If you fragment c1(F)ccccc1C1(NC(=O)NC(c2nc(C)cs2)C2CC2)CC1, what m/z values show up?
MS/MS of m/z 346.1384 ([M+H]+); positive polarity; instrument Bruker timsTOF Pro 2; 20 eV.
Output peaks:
152.054   100
169.080   13
195.059   7 C9H11N2OS+
346.139   4 C18H21FN3OS+
CCS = 177.0
